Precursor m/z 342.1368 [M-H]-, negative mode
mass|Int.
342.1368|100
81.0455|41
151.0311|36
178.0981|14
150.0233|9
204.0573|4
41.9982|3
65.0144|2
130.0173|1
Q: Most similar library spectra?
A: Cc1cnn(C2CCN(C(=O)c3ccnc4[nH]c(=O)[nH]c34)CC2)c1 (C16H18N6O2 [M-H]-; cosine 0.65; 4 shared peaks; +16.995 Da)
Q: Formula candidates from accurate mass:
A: C17H18FN5O2 (-1.1 ppm), C12H18F5N5O (+2.7 ppm), C16H22FNO6 (+2.8 ppm), C12H21F4N5S (-3.8 ppm), C14H19F2N5O3 (-4.4 ppm); 26 CHNOPSFCl formulas within 5 ppm
Q: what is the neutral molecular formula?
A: C17H18FN5O2
Q: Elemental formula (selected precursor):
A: C17H17FN5O2-
Q: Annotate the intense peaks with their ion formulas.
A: 178.0981 C9H12N3O-, 151.0311 C7H4FN2O-, 81.0455 C4H5N2-
Q: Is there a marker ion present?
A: 41.9982 = cyanate
Q: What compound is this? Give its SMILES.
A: Cn1cc(C(=O)NC2CCN(c3nc4c(F)cccc4o3)CC2)cn1
Q: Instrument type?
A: Orbitrap ID-X, MSn scans merged into one pseudo-MS2
Q: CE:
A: stepped or merged NCE 20/30/40/60
